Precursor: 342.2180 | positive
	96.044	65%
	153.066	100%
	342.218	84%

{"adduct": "[M+H]+", "candidate_formulas": "C13H27N9S (-0.8 ppm), C20H27N3O2 (+1.2 ppm), C17H28FN3O3 (-2.2 ppm), C10H25F2N9O2 (+2.3 ppm), C12H31N5O4S (+3.1 ppm); 28 CHNOPSFCl formulas within 10 ppm", "formula": "C20H27N3O2", "groups": "tertiary amine, benzene ring, piperidine, pyrimidine", "smiles": "Cn1cc(CN2CCC(C)(C)C(c3ccccc3)C2)c(=O)n(C)c1=O", "name": "5-[(4,4-dimethyl-3-phenylpiperidin-1-yl)methyl]-1,3-dimethyl-1,2,3,4-tetrahydropyrimidine-2,4-dione", "instrument": "Bruker timsTOF Pro 2", "collision_energy": "stepped 20/40/60 eV", "ccs": "186.4"}
